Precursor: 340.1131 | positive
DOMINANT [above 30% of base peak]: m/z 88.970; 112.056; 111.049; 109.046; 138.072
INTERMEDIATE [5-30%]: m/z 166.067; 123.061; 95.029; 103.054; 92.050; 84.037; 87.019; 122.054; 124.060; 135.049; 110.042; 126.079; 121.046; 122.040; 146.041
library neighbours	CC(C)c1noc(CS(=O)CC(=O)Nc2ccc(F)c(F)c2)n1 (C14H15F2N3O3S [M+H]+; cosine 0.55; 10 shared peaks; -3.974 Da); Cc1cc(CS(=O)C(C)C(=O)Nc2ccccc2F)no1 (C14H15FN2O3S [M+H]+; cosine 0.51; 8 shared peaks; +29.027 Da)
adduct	[M+H]+
neutral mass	339.1053
formula	C15H18FN3O3S
diagnostic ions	109.046 = fluorobenzyl
smiles	CC(C)c1noc(CS(=O)C(C)C(=O)Nc2cccc(F)c2)n1
name	N-(3-fluorophenyl)-2-{[3-(propan-2-yl)-1,2,4-oxadiazol-5-yl]methanesulfinyl}propanamide
instrument	Bruker timsTOF Pro 2
collision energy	60 eV
ccs	170.5
